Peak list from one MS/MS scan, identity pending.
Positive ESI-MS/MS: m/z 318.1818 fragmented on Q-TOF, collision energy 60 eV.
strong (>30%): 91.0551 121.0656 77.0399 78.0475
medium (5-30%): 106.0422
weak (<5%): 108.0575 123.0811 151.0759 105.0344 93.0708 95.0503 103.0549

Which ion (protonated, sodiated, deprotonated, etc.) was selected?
[M+H]+
Formula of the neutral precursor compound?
C17H23N3O3
What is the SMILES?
COc1ccc(OC)c(CNc2nnc(CC3CCCC3)o2)c1
